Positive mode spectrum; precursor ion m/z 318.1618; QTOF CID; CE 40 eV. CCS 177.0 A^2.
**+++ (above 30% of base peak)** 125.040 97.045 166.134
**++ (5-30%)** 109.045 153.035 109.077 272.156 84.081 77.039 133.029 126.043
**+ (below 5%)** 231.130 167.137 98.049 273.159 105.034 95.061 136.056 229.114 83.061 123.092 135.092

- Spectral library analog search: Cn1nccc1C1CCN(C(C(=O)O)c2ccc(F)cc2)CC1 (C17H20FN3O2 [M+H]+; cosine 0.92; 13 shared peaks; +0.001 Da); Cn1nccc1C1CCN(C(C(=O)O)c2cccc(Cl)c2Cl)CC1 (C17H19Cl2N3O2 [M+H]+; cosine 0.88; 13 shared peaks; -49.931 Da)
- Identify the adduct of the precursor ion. [M+H]+
- Predicted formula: C17H20FN3O2
- MS2 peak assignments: 166.134 C9H16N3+, 153.035 C8H6FO2+, 125.040 C7H6FO+, 109.045 C7H6F+, 97.045 C6H6F+
- Which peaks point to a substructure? 109.045 = fluorobenzyl, 84.081 = tetrahydropyridinium (piperidine type), 77.039 = phenyl
- Best-matching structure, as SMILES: Cn1nccc1C1CCN(C(C(=O)O)c2ccccc2F)CC1
- Name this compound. 2-(2-fluorophenyl)-2-[4-(1-methyl-1H-pyrazol-5-yl)piperidin-1-yl]acetic acid
